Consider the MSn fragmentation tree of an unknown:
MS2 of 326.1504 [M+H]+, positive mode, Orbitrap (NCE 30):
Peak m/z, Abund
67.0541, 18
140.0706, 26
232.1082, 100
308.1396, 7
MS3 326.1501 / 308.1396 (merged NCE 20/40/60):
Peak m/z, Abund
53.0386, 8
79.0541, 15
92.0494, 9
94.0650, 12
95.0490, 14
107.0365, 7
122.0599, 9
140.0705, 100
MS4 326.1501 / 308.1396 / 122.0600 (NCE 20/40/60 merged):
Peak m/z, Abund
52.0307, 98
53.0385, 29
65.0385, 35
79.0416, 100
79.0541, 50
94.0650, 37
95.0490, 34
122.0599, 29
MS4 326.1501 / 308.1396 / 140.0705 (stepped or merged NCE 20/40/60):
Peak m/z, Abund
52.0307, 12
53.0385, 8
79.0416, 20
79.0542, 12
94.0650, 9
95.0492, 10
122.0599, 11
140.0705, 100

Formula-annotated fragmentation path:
C18H20N3O3+, minus H2O gives C18H18N3O2+, minus C11H10N2O gives C7H8NO+
1. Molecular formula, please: C18H19N3O3
2. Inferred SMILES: COc1cccc(Cn2cccc(NC(=O)C3CC=CC3)c2=O)n1
